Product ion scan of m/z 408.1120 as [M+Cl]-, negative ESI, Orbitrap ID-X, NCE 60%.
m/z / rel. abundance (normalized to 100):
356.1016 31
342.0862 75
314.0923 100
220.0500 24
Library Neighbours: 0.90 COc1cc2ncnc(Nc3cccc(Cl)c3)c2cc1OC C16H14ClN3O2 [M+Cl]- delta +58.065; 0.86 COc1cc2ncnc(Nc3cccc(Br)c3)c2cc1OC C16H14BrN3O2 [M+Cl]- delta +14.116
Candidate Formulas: C22H19N3O3 (-0.1 ppm), C14H23N5O5S (+1.6 ppm), C19H20FN3O4 (-3.2 ppm); 44 CHNOPSFCl formulas within 5 ppm
Formula: C22H19N3O3
Precursor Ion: C22H19ClN3O3-
Fragments: 314.0923 C19H12N3O2-
Groups: methoxy; aniline nitrogen; benzene ring; pyrimidine
Smiles: COc1cc2ncnc(Nc3ccc(Oc4ccccc4)cc3)c2cc1OC
